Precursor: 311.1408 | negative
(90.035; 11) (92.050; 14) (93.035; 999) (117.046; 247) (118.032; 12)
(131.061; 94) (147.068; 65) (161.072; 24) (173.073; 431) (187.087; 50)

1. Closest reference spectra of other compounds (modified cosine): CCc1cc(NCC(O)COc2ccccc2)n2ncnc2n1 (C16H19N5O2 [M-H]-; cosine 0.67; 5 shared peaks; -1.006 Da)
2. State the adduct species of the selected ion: [M-H]-
3. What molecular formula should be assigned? C18H20N2O3
4. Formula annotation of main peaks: 173.073 C10H9N2O-, 117.046 C7H5N2-, 93.035 C6H5O-
5. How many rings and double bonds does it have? 10
6. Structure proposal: CCC(=O)Nc1cccc(C(=O)NCCOc2ccccc2)c1
7. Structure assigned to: N-(2-phenoxyethyl)-3-propanamidobenzamide
8. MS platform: Bruker timsTOF Pro 2
9. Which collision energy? 60 eV
10. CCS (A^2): 181.9
